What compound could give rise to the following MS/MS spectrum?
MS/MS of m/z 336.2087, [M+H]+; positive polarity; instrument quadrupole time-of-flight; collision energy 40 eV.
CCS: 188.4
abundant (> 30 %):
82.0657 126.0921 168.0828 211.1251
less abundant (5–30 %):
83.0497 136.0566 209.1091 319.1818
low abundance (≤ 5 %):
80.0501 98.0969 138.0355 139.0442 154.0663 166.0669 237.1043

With [M+H]+ as the ion type, we get M = 336.2087 - 1.0073 = 335.2014.
Of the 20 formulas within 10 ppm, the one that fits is C18H26FN3O2 (+1.5 ppm, RDBE 7).
What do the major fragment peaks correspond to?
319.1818 C18H24FN2O2+, loss of ammonia (H3N)
211.1251 C11H16FN2O+, loss of C7H11NO
168.0828 C9H11FNO+, loss of C9H16N2O
126.0921 C7H12NO+, loss of C11H15FN2O
82.0657 C5H8N+, loss of C13H19FN2O2
Structural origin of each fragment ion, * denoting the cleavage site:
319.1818 *CCC(CC*)CC(=O)N1CCN(c2ccc(F)cc2OC)CC1
211.1251 *N1CCN(c2ccc(F)cc2OC)CC1
126.0921 *C(=O)CC1CCNCC1
82.0657 *C1CCNCC1
Final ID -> COc1cc(F)ccc1N1CCN(C(=O)CC2CCNCC2)CC1 | C18H26FN3O2
